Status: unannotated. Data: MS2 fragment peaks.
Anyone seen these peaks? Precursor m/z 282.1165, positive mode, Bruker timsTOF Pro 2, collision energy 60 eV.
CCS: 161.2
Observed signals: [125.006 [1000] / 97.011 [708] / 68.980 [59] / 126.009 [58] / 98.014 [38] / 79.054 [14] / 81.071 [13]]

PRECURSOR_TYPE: [M+H]+. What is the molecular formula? C14H19NO3S. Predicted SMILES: Cc1cscc1C(=O)N1CCCCC1CCC(=O)O. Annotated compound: 3-[1-(4-methylthiophene-3-carbonyl)piperidin-2-yl]propanoic acid.
